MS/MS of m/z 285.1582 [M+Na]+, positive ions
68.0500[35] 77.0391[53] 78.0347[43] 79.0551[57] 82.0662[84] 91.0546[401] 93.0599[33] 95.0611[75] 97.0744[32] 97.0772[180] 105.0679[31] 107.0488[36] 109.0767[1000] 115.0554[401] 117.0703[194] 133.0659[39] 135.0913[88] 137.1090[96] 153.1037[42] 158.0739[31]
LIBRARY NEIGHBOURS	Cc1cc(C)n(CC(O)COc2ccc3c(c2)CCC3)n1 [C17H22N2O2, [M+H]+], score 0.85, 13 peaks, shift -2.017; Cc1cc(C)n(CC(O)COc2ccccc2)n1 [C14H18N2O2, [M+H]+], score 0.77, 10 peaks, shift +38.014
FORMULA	C15H22N2O2
FRAGMENTS	117.0703 C9H9+, 115.0554 C9H7+, 109.0767 C6H9N2+, 97.0772 C5H9N2+, 91.0546 C7H7+
GROUPS	urea; benzene ring
SMILES	Cc1cccc(OCCNC(=O)NC2CCCC2)c1
NAME	3-cyclopentyl-1-[2-(3-methylphenoxy)ethyl]urea
INSTRUMENT	Bruker timsTOF Pro 2
COLLISION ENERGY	60 eV
CCS	173.4
